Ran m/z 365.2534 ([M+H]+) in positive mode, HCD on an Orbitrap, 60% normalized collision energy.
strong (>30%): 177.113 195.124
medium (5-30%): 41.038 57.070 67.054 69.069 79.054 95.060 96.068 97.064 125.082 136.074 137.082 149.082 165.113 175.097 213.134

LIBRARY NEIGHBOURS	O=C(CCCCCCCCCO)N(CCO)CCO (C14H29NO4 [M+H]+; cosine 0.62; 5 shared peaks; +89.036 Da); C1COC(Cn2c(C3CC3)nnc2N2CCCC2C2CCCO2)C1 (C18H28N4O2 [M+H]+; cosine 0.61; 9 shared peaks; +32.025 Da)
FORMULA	C19H32N4O3
FRAGMENTS	195.124 C9H15N4O+, 177.113 C9H13N4+, 165.113 C8H13N4+, 136.074 C6H8N4+, 125.082 C5H9N4+, 97.064 C6H9O+, 69.069 C5H9+, 67.054 C5H7+
SMILES	CC(C)Cn1c(C2CCCO2)nnc1N1CC(C)OC2(CCOCC2)C1
